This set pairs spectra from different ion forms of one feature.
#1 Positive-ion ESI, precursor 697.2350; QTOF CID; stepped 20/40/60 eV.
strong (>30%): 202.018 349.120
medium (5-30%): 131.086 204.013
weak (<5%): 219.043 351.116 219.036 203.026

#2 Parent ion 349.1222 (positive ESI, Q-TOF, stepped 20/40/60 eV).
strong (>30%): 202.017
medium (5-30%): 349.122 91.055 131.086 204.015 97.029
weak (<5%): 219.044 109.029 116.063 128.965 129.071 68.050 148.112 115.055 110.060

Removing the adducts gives 348.1139 from 697.2350 as [2M+H]+, 348.1149 from 349.1222 as [M+H]+.
Neutral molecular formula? C17H20N2O4S
Assigned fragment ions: from the [M+H]+ precursor, 219.044 C7H11N2O4S+, 202.017 C7H8NO4S+, 131.086 C10H11+, 109.029 C6H5O2+, 91.055 C7H7+
Top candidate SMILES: CNS(=O)(=O)c1cc(C(=O)NCC2(c3ccccc3)CC2)c(C)o1
